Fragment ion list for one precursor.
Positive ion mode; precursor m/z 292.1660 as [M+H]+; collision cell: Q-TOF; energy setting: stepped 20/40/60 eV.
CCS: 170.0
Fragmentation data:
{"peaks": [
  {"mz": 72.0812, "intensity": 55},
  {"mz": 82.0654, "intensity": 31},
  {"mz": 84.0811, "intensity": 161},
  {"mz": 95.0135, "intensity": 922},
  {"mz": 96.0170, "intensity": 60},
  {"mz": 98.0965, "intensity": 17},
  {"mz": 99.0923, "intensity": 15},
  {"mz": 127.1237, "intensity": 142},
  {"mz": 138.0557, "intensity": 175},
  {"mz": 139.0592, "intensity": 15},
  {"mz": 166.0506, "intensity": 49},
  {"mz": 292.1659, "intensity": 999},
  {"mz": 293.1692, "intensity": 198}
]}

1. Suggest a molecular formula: C15H21N3O3
2. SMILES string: CC(NC(=O)c1ccoc1)C(=O)N1CCN2CCC1CC2
